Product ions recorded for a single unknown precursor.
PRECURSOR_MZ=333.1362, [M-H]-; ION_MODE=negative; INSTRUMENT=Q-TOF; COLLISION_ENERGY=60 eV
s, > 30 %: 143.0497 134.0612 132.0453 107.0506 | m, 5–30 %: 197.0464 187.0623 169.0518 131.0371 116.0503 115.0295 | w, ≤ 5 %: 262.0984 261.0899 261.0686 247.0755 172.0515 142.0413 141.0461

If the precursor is [M-H]-, then M = 333.1362 + 1.0073 = 334.1435 Da.
Formula: C19H18N4O2, +1.5 ppm, RDBE 13 (one of 56 candidates at 10 ppm).
Sub-formulas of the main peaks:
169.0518 C9H5N4-, loss of C10H12O2
143.0497 C10H7O-, loss of C9H10N4O
134.0612 C8H8NO-, loss of C11H9N3O
132.0453 C8H6NO-, loss of C11H11N3O
107.0506 C7H7O-, loss of C12H10N4O
Substructures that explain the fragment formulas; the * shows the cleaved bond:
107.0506 *Oc1c(*)cccc1C
Formula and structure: C19H18N4O2; Cc1cccc2c1OCCC2NC(=O)c1ccc(-c2ncn[nH]2)cc1
